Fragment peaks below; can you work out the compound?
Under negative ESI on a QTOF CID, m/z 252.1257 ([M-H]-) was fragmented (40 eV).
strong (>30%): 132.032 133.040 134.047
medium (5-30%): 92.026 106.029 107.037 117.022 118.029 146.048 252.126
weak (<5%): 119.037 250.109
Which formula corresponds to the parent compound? C14H15N5. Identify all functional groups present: aniline nitrogen, benzene ring, imidazole, pyrimidine. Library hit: N-(3-phenylpropyl)-9H-purin-6-amine. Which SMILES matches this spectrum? c1ccc(CCCNc2ncnc3[nH]cnc23)cc1.
